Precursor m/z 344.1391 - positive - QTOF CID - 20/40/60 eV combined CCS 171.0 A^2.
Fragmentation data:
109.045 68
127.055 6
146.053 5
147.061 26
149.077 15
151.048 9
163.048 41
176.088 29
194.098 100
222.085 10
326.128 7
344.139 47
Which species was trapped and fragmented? [M+H]+
Precursor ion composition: C16H18F4N3O+
What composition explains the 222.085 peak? C8H11F3N3O+
Characteristic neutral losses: H2O (water) to 326.128
Neutral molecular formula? C16H17F4N3O
Does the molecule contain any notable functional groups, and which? alcohol; tertiary amine; benzene ring; pyrrolidine; imidazole; trifluoromethyl; aryl fluoride
Connectivity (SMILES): OC1CC(c2ccc(F)cc2)N(Cc2nccn2CC(F)(F)F)C1
